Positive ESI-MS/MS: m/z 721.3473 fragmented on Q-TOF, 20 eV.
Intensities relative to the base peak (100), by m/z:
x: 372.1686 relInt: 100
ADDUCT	[2M+Na]+
FORMULA	C21H23N3O2
